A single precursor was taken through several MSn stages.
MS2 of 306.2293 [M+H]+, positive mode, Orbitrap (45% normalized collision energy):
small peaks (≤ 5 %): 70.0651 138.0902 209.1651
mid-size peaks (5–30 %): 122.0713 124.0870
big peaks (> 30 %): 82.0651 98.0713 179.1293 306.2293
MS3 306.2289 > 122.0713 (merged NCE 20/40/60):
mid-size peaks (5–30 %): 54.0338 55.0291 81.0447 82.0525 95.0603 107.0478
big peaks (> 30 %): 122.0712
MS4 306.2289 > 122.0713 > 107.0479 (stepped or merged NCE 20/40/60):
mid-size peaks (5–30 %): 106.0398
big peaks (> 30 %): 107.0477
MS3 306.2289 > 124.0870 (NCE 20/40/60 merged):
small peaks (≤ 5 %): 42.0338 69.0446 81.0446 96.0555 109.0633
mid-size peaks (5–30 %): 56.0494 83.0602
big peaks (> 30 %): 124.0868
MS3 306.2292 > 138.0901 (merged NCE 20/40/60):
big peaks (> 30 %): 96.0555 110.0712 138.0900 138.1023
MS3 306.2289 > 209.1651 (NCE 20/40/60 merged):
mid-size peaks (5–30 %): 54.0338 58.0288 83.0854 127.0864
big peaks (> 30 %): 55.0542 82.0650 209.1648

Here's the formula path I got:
C16H28N5O+ -(C10H20N2O)-> C6H8N3+ -(CH3)-> C5H5N3+
C16H28N5O+ -(C10H18N2O)-> C6H10N3+
C16H28N5O+ -(C10H18NO)-> C6H10N4+
C16H28N5O+ -(C4H7N3)-> C12H21N2O+
Elemental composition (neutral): C16H27N5O
Annotated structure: Cn1ccnc1N1CCN(CC(=O)NC2CCCCC2)CC1
